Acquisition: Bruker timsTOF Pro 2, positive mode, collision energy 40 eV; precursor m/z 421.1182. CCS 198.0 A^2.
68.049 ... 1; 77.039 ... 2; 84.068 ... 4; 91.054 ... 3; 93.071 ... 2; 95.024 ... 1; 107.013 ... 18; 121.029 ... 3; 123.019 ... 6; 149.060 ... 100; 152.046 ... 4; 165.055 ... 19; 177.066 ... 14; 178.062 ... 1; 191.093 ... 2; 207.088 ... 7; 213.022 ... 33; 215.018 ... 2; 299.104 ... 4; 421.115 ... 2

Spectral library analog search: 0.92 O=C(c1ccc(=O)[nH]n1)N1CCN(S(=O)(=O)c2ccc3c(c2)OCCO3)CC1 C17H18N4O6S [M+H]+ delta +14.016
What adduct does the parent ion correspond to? [M+H]+
Molecular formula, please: C18H20N4O6S
What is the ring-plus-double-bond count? 11
Write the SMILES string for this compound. O=C(c1ccc(=O)[nH]n1)N1CCN(S(=O)(=O)c2ccc3c(c2)OCCCO3)CC1
